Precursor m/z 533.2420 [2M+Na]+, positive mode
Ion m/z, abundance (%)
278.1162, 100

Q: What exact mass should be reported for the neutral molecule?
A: 255.1259
Q: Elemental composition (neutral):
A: C16H17NO2
Q: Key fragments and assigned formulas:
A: 278.1162 C16H17NNaO2+
Q: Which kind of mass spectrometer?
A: Bruker timsTOF Pro 2
Q: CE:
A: 20 eV
Q: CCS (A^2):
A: 240.7
